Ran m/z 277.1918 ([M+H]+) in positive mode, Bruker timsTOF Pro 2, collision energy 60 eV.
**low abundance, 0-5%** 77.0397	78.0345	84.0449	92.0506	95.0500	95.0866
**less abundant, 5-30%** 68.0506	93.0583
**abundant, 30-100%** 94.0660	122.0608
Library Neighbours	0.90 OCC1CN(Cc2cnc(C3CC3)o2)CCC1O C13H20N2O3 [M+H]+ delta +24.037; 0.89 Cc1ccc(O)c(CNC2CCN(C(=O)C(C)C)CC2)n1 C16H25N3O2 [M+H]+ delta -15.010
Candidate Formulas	C13H25FN2O3 (-1.4 ppm), C16H24N2O2 (+2.7 ppm), C14H29O3P (-3.3 ppm); 8 CHNOPSFCl formulas within 10 ppm
Formula	C16H24N2O2
Smiles	OCCN(Cc1cnc(C2CC2)o1)C1CC2CCC1C2
